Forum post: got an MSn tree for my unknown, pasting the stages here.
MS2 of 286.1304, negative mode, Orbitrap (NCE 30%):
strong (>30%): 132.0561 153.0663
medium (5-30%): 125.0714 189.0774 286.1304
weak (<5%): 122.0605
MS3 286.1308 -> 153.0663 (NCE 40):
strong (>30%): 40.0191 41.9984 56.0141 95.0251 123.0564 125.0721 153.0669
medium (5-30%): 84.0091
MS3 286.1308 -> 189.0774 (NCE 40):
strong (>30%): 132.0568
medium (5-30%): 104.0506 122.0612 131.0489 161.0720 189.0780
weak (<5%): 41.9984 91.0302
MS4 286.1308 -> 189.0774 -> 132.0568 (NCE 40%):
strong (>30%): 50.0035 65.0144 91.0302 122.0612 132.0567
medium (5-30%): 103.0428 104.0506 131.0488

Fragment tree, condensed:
C14H16N5O2- -(C7H7N3)-> C7H9N2O2-
C14H16N5O2- -(C5H7NO)-> C9H9N4O- -(C2H3NO)-> C7H6N3-
Adduct: [M-H]-
Formula: C14H17N5O2
Smiles: O=C(CNC(=O)C1CCCN1)Nc1ccc2cn[nH]c2c1
